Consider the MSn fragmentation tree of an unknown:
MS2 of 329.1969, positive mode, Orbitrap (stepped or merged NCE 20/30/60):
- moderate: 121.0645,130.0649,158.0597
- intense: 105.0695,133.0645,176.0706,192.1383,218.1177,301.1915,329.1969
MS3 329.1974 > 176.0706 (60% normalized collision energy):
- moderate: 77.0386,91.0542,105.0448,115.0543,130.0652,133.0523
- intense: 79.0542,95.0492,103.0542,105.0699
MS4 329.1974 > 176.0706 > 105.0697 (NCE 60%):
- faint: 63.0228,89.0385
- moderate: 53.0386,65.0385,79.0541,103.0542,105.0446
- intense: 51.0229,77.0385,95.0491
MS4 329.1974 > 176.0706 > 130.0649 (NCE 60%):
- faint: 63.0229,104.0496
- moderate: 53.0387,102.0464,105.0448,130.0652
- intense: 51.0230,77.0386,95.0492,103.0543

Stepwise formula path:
C18H25N4O2+ -(C8H15N3)-> C10H10NO2+ -(C2HNO2)-> C8H9+
C18H25N4O2+ -(C8H15N3)-> C10H10NO2+ -(CH2O2)-> C9H8N+
Adduct: [M+H]+
Formula: C18H24N4O2
Smiles: C(C)COc1ccc2c(c1)CCN(C(=O)Cc1cn(CC)nn1)C2
